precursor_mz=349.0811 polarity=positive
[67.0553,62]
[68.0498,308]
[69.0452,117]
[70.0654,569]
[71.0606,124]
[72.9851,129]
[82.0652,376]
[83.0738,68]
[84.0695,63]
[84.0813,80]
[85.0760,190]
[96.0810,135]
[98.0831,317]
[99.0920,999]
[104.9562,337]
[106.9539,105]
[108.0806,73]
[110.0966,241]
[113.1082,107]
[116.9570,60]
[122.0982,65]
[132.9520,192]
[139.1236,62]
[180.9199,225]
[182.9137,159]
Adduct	[M+H]+
Formula	C14H21ClN2O2S2
Precursor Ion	C14H22ClN2O2S2+
Fragments	180.9199 C4H2ClO2S2+; 110.0966 C7H12N+; 99.0920 C5H11N2+; 98.0831 C5H10N2+; 96.0810 C6H10N+; 82.0652 C5H8N+; 70.0654 C4H8N+; 68.0498 C4H6N+
Smiles	O=S(=O)(c1ccc(Cl)s1)N1CCCN(CC2CCC2)CC1
Name	1-[(5-chlorothiophen-2-yl)sulfonyl]-4-(cyclobutylmethyl)-1,4-diazepane
Instrument	Bruker timsTOF Pro 2
Collision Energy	60 eV
Ccs	175.3
